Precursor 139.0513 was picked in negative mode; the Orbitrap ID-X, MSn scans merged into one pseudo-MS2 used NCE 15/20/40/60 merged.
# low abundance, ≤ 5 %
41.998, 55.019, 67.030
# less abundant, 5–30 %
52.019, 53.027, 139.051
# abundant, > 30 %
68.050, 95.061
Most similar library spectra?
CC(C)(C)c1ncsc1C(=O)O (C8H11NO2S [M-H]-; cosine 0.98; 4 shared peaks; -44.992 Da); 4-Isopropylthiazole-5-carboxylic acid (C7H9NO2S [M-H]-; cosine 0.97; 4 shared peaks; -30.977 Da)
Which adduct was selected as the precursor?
[M-H]-
Formulas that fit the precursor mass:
C6H8N2O2 (0.0 ppm)
Proposed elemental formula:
C6H8N2O2
Q: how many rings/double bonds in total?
4
SMILES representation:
n1(C)ncc(C)c1C(=O)O
